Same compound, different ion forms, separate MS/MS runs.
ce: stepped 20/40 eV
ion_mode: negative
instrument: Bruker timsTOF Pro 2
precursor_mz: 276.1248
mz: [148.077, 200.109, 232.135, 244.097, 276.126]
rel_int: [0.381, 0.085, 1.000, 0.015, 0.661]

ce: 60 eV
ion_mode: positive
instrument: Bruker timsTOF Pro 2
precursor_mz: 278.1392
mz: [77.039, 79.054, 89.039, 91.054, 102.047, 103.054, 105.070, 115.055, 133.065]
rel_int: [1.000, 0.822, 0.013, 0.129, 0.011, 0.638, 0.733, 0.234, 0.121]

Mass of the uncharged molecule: 277.1321 from 276.1248 as [M-H]-, 277.1319 from 278.1392 as [M+H]+.
MolecularFormula:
C15H19NO4
Top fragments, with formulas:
from the [M+H]+ precursor, 115.055 C9H7+; 105.070 C8H9+; 103.054 C8H7+; 79.054 C6H7+; 77.039 C6H5+
Suggested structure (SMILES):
CCc1ccccc1C(=O)N1CCC(OC)(C(=O)O)C1
